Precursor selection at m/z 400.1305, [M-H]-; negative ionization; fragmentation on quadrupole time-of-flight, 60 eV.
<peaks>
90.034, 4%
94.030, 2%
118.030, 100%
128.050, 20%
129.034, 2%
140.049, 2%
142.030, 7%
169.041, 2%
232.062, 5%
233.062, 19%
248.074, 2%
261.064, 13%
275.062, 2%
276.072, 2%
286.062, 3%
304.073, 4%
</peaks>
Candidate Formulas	C23H19N3O4 (+0.5 ppm), C14H25ClF5NO4 (-3.6 ppm), C16H16FN9O3 (+4.4 ppm), C23H19F4NO (-6.2 ppm), C19H25ClFNO5 (-6.9 ppm); 139 CHNOPSFCl formulas within 10 ppm
Formula	C23H19N3O4
Smiles	COc1cccc(C2c3c(-c4ccccc4O)n[nH]c3C(=O)N2Cc2ccco2)c1
